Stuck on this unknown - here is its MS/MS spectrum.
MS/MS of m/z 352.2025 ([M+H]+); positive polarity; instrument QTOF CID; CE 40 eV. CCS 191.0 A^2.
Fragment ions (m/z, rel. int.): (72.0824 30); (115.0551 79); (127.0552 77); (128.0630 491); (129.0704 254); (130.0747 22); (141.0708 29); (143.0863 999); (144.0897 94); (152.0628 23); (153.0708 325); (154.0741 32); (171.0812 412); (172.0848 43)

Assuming [M+H]+, what neutral mass results? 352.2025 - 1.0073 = 351.1952 Da.
A 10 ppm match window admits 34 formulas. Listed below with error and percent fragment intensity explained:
C21H25N3O2 +1.6 ppm, 97%
C18H26FN3O3 -1.7 ppm, 88%
C14H22FN9O +5.9 ppm, 97%
Fragment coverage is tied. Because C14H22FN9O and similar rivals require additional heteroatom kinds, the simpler C21H25N3O2 is chosen (+1.6 ppm; RDBE 11).
Candidate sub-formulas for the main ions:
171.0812 C12H11O+, loss of C9H15N3O
153.0708 C12H9+, loss of C9H17N3O2
143.0863 C11H11+, loss of C10H15N3O2
129.0704 C10H9+, loss of C11H17N3O2
128.0630 C10H8+, loss of C11H18N3O2
127.0552 C10H7+, loss of C11H19N3O2
115.0551 C9H7+, loss of C12H19N3O2
Assign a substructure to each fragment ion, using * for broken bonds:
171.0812 *C(=O)C1CC12CCc1ccccc12
143.0863 *C1CC12CCc1ccccc12
129.0704 *CC1(*)CCc2ccccc21
128.0630 *CC1(*)CCc2ccccc21
Output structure CC(C)C(NC(=O)C1CC12CCc1ccccc12)c1nc(C2CC2)no1, formula C21H25N3O2.
